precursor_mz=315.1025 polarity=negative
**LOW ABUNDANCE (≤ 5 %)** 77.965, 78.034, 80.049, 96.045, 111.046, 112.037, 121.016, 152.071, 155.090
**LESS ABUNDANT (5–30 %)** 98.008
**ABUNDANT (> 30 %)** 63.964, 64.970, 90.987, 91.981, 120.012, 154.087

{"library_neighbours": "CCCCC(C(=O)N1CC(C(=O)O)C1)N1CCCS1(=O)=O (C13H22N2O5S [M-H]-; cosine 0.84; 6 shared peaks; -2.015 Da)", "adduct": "[M-H]-", "formula": "C13H20N2O5S", "groups": "carboxylic acid, amide, sulfonamide, pyrrolidine", "smiles": "C1C(C(=O)O)C(C2CC2)CN1C(=O)CN1CCCS1(=O)=O", "instrument": "Bruker timsTOF Pro 2", "collision_energy": "60 eV", "ccs": "168.7"}
